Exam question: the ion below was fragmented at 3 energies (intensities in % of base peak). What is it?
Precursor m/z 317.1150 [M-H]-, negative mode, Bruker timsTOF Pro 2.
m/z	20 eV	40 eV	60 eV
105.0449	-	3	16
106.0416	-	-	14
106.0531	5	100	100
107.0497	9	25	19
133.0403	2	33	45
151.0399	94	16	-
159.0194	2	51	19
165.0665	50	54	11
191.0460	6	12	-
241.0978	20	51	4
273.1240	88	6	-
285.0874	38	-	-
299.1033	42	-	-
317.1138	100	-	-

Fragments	299.1033 C16H15N2O4-; 285.0874 C15H13N2O4-; 273.1240 C15H17N2O3-; 241.0978 C14H13N2O2-; 191.0460 C9H7N2O3-; 165.0665 C8H9N2O2-; 159.0194 C8H3N2O2-; 151.0399 C8H7O3-
Formula	C16H18N2O5
Smiles	COC(=O)Nc1ccc(NC(=O)C2CC=CCC2C(=O)O)cc1
